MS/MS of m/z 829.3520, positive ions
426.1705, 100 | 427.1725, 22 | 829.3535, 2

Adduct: [2M+Na]+
Neutral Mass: 403.1808
Formula: C23H22FN5O
Instrument: Bruker timsTOF Pro 2
Collision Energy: stepped 20/40/60 eV
Ccs: 279.5
